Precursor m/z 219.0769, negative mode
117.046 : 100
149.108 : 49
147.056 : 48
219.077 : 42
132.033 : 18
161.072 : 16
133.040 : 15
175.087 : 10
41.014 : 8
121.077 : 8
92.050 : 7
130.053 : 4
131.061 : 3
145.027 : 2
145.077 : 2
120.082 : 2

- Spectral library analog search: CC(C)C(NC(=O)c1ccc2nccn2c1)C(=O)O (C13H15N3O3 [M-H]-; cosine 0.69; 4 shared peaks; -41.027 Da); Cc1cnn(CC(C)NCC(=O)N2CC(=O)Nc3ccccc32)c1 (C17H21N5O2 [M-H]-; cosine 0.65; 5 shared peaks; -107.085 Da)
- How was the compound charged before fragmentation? [M-H]-
- Candidate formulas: C6H13ClN6O (+1.1 ppm), C9H14F2N2S (-1.8 ppm), C11H12N2O3 (-2.8 ppm), C6H12F4N2O2 (+3.1 ppm)
- Neutral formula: C11H12N2O3
- What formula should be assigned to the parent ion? C11H11N2O3-
- SMILES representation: CCn1c(=O)n(CC(=O)O)c2ccccc21
- Instrument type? Orbitrap ID-X, MSn scans merged into one pseudo-MS2
- Energy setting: merged NCE 20/30/40/60
